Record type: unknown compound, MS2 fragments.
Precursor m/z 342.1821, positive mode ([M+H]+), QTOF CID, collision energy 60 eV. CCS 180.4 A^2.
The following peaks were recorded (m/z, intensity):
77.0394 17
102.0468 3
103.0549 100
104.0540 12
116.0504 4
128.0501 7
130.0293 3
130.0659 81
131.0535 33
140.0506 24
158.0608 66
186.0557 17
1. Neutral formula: C19H23N3O3
2. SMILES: CCC(=O)NC1CCCN(C(=O)c2ccc(-c3ccco3)nc2C)C1
